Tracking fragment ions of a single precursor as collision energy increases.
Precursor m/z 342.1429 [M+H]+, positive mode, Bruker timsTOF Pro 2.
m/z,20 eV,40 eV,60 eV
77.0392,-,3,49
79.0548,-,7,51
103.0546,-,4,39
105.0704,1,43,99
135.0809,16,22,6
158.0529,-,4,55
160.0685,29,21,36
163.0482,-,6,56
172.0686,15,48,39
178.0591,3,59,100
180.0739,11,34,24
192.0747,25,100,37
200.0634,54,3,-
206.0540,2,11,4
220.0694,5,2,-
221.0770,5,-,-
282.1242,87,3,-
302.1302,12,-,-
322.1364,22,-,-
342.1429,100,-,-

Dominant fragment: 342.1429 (C16H19F3N3O2+) at low energy, 178.0591 (C6H7F3N3+) at high energy.
Q: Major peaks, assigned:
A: 322.1364 C16H18F2N3O2+; 302.1302 C16H17FN3O2+; 282.1242 C16H16N3O2+; 206.0540 C7H7F3N3O+; 200.0634 C8H8F2N3O+; 192.0747 C7H9F3N3+; 180.0739 C6H9F3N3+; 178.0591 C6H7F3N3+
Q: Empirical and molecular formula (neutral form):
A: C16H18F3N3O2
Q: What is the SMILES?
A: Cc1cc(C)cc(OCC(=O)Nc2c(C(F)(F)F)c(C)nn2C)c1
